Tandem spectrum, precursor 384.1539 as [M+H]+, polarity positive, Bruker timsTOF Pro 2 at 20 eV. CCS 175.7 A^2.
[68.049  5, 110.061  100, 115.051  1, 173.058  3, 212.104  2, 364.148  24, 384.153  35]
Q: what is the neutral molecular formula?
C18H20F3N3O3
What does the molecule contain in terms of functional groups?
amide; benzene ring; trifluoromethyl
Q: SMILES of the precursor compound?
Cc1noc(C)c1CN(C)C(=O)C(=O)NC(C)c1cccc(C(F)(F)F)c1
